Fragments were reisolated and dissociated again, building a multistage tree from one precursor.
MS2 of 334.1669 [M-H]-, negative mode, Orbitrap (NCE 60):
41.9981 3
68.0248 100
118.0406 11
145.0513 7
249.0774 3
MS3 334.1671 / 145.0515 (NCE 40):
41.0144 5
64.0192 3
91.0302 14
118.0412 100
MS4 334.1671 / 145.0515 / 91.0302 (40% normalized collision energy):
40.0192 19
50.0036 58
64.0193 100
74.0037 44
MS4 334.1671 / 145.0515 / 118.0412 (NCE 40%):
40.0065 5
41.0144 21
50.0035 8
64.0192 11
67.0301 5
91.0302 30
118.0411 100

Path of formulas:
C19H20N5O-, minus C12H15NO gives C7H5N4-, minus C2H2N2 gives C5H3N2-
C19H20N5O-, minus C12H15NO gives C7H5N4-, minus CHN gives C6H4N3-
Which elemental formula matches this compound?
C19H21N5O
Best-matching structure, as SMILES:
CC(C)(C)C(NC(=O)c1ccnc(-n2cncn2)c1)c1ccccc1
